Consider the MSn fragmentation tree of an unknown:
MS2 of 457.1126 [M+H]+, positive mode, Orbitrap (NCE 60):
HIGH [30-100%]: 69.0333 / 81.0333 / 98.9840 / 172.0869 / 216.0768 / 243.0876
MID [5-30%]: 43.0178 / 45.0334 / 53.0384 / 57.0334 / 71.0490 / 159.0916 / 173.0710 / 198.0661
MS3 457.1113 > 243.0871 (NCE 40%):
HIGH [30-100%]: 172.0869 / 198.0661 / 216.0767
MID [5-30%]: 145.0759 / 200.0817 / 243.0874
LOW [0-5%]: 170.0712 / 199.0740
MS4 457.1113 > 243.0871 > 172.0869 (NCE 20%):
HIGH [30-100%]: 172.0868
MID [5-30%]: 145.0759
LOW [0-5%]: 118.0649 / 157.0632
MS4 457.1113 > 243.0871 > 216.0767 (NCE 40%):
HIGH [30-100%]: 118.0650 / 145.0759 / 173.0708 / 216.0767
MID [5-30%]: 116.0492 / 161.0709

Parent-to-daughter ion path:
C17H22N4O9P+ -(C5H11O7P)-> C12H11N4O2+ -(CHN)-> C11H10N3O2+
- Which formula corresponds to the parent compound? C17H21N4O9P
- Class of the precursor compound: Nucleosides, nucleotides, and analogues / Flavin nucleotides
- Structure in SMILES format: O=P(O)(O)OCC(O)C(O)C(O)Cn1c2nc(=O)[nH]c(=O)c-2nc2cc(C)c(C)cc21
- Identify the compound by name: flavin mononucleotide
